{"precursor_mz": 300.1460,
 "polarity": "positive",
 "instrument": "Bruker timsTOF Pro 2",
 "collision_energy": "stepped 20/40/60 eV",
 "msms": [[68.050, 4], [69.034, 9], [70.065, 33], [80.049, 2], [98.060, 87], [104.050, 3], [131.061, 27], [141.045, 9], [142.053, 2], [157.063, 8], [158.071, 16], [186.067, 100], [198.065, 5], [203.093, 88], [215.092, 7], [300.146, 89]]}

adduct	[M+H]+
formula	C15H17N5O2
smiles	NC(=O)c1ccn(-c2ccccc2NC(=O)C2CCNC2)n1
